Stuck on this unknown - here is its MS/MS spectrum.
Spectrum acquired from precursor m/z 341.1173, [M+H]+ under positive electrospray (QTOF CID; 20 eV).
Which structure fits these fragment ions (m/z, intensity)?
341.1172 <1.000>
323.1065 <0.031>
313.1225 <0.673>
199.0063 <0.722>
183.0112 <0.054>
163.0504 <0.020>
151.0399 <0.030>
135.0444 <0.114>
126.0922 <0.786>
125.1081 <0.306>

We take [M+H]+, so the intact neutral weighs 341.1173 - 1.0073 = 340.1100 Da.
Accurate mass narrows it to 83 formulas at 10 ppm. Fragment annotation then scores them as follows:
C13H14F2N6O3 +1.4 ppm, 71%
C15H20N2O5S +2.1 ppm, 71%
C18H17ClN4O +2.7 ppm, 67%
C17H17N4O2P +3.3 ppm, 70%
C8H15ClF2N10O +3.9 ppm, 68%
Fragment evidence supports C15H20N2O5S and C13H14F2N6O3 equally; accepted formula C15H20N2O5S at +2.1 ppm with RDBE 7.
Subformula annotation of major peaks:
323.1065 C15H19N2O4S+, loss of water (H2O)
313.1225 C14H21N2O4S+, loss of carbon monoxide (CO)
199.0063 C8H7O4S+, loss of C7H14N2O
183.0112 C8H7O3S+, loss of C7H14N2O2
135.0444 C8H7O2+, loss of C7H14N2O3S
126.0922 C7H12NO+, loss of C8H9NO4S
125.1081 C7H13N2+, loss of C8H8O5S
Likely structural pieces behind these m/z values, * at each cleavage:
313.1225 *N(C)CCN(C(*)(C)C)S(=O)(=O)c1ccc2c(c1)OCCO2
199.0063 *S(=O)(=O)c1ccc2c(c1)OCCO2
135.0444 *c1ccc2c(c1)OCCO2
126.0922 *CCN(C)C(=O)C(*)(C)C
Pretty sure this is CN1CCN(S(=O)(=O)c2ccc3c(c2)OCCO3)C(C)(C)C1=O - formula checks out as C15H20N2O5S.
